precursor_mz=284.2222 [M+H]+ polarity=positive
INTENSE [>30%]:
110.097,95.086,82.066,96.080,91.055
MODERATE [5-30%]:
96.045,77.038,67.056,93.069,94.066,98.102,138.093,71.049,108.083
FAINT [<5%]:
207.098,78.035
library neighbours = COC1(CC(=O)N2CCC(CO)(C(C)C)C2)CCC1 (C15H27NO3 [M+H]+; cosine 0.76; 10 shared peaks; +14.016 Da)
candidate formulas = C16H29NO3 (+0.6 ppm), C14H26FN5 (-8.1 ppm), C14H28F3NO (+9.3 ppm); 4 CHNOPSFCl formulas within 10 ppm
formula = C16H29NO3
precursor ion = C16H30NO3+
smiles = CC1C(CO)CCCN1C(=O)C1CC(C)(C)OC1(C)C
instrument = Bruker timsTOF Pro 2
collision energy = 60 eV
ccs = 166.8
